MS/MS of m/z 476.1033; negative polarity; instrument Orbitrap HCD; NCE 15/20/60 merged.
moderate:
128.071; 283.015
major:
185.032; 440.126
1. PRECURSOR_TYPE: [M+Cl]-
2. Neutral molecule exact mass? 441.1334
3. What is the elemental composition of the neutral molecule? C20H22F3N3O3S
4. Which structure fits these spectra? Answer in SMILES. CCOC(=O)C1CCN(C(=O)Cc2csc(Nc3cccc(C(F)(F)F)c3)n2)CC1
